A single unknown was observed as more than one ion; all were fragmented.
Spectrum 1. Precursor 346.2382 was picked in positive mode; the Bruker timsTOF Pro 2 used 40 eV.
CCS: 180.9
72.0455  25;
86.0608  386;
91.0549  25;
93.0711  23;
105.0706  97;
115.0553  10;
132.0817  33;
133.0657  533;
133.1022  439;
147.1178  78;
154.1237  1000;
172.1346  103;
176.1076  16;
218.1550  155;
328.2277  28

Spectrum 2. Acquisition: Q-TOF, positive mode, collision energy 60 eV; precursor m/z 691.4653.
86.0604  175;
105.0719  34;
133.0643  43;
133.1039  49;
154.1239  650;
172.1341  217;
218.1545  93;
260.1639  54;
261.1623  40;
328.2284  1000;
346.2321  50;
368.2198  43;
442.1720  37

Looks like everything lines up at 345.2309 from 346.2382 as [M+H]+; 345.2290 from 691.4653 as [2M+H]+ neutral.
Deduce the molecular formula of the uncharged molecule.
C21H31NO3
Annotate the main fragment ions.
from the [2M+H]+ precursor, 328.2284 C21H30NO2+, 218.1545 C14H20NO+, 172.1341 C9H18NO2+, 154.1239 C9H16NO+, 86.0604 C4H8NO+
Write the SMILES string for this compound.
CC(C)c1ccc(CCC(=O)N2CCOCC2C2CCCC2O)cc1
What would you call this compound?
1-[3-(2-hydroxycyclopentyl)morpholin-4-yl]-3-[4-(propan-2-yl)phenyl]propan-1-one
